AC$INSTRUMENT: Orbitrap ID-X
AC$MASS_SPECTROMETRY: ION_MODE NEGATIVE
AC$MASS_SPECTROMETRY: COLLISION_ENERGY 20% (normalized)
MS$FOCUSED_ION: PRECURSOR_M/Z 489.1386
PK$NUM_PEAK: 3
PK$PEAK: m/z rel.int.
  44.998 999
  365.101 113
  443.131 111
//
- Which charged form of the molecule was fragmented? [M+HCOO]-
- Formulas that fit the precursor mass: C24H25FO5S (-0.6 ppm), C16H30Cl2F4N2OS (+2.7 ppm), C13H22F2N6O9 (-2.8 ppm); 135 CHNOPSFCl formulas within 5 ppm
- Suggest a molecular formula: C24H25FO5S
- Putative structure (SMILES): Cc1ccc(C2OC(CO)C(O)C(O)C2O)cc1Cc1ccc(-c2ccc(F)cc2)s1
- What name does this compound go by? Canagliflozin
